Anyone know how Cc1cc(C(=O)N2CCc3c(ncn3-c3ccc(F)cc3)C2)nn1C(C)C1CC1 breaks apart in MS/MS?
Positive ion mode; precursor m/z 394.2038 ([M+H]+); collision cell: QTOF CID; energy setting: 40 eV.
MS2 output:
(109.0404 189) C5H5N2O+;(149.1082 23);(174.0725 126) C11H9FN+;(177.1032 126) C10H13N2O+;(189.0835 250) C11H10FN2+
(200.0769 29) C12H9FN2+;(201.0832 1000) C12H10FN2+;(218.1098 385) C12H13FN3+;(244.0885 37) C13H11FN3O+;(286.1724 79)
(326.1424 236) C17H17FN5O+
Collision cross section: 202.4
